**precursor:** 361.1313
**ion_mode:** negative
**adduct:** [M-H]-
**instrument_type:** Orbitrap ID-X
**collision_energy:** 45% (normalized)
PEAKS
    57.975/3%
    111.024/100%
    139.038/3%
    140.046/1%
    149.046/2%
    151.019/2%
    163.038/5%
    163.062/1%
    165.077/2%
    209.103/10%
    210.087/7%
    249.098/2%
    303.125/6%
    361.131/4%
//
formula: C17H19FN4O4
smiles: C1COCCN1c1c(NC(=O)COc2ccc(F)cc2)cnn(C)c1=O
